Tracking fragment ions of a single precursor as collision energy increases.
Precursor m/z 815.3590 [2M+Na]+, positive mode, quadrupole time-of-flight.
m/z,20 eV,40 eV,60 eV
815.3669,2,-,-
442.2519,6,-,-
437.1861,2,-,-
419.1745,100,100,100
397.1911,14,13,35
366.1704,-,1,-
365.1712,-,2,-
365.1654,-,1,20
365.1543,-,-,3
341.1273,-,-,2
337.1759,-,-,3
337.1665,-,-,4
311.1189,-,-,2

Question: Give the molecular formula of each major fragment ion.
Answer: 419.1745 C23H25FN2NaO3+; 365.1654 C22H22FN2O2+
Question: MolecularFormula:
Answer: C23H25FN2O3
Question: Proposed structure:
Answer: COC(C)(C(=O)Nc1ccc2c(c1)CCC(=O)N2CC1CC1)c1ccccc1F
